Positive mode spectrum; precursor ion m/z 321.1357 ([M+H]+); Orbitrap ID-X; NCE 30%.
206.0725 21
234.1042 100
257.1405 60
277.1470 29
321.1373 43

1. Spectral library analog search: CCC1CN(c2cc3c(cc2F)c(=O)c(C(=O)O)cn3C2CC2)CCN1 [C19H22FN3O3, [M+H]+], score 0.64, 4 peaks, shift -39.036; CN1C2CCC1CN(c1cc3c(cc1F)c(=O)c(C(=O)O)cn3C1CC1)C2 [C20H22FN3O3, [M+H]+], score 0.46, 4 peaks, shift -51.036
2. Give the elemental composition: C15H17FN4O3
3. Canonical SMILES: CCn1cc(C(=O)O)c(=O)c2cc(F)c(N3CCNCC3)nc21
4. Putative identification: enoxacin
